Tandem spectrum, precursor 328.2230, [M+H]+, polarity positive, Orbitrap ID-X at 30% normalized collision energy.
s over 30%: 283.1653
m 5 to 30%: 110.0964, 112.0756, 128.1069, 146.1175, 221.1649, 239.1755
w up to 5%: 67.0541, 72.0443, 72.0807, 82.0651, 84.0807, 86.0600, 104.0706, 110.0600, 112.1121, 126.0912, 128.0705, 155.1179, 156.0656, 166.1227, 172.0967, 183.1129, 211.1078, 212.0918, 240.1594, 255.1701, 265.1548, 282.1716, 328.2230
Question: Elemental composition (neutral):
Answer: C16H29N3O4
Question: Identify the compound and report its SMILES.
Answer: CN(C)C(=O)N1CCC(C(=O)N2CC(CO)OC(C)(C)C2)CC1
